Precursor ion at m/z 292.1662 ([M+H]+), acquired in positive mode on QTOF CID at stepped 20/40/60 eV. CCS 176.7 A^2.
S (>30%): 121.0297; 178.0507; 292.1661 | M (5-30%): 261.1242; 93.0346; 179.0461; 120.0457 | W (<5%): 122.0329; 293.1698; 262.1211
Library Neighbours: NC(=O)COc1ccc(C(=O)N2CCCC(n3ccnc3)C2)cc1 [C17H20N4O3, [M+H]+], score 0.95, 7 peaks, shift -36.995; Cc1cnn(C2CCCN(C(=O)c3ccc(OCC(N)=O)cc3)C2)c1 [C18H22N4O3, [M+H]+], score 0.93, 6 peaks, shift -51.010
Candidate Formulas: C8H21N9OS (-0.2 ppm), C15H21N3O3 (+2.2 ppm), C13H23F2N3S (+2.9 ppm), C8H18FN9O2 (+7.5 ppm); 14 CHNOPSFCl formulas within 10 ppm
Formula: C15H21N3O3
Fragments: 261.1242 C14H17N2O3+, 178.0507 C9H8NO3+, 121.0297 C7H5O2+
Smiles: CNC1CCCN(C(=O)c2ccc(OCC(N)=O)cc2)C1
